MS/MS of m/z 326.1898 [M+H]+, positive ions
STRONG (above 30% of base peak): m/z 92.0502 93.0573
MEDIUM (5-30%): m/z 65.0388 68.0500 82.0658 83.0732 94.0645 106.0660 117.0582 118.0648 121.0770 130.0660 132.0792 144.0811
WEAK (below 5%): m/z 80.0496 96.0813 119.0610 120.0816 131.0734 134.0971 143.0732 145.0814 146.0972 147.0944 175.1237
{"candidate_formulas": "C16H27N3O2S (+0.4 ppm), C24H23N (-1.6 ppm), C14H29FNO4P (+2.2 ppm), C13H26ClF2N5 (-6.0 ppm); 26 CHNOPSFCl formulas within 10 ppm", "formula": "C16H27N3O2S", "smiles": "CC(C)(CNC1CCN(Cc2ccccn2)CC1)S(C)(=O)=O", "instrument": "Bruker timsTOF Pro 2", "collision_energy": "60 eV", "ccs": "170.7"}
